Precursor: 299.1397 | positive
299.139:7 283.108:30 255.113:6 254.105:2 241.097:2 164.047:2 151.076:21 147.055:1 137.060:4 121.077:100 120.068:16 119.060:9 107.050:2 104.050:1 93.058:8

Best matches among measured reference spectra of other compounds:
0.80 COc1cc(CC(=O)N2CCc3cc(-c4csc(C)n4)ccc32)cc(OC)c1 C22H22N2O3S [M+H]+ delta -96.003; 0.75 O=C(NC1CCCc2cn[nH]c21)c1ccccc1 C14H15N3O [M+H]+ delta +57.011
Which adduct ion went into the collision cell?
[M+H]+
Calculate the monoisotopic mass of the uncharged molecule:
298.1317
Candidate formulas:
C10H18N8OS (0.0 ppm), C17H18N2O3 (+2.3 ppm), C14H22ClF3O (+4.3 ppm); 33 CHNOPSFCl formulas within 10 ppm
So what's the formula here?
C17H18N2O3
Formula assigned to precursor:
C17H19N2O3+
Assigned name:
2-(3,4-dimethoxyphenyl)-1-{1H,2H,3H-pyrrolo[2,3-c]pyridin-1-yl}ethan-1-one
Write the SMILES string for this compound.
COc1ccc(CC(=O)N2CCc3ccncc32)cc1OC
MS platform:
Bruker timsTOF Pro 2
Collision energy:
40 eV
CCS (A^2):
176.0
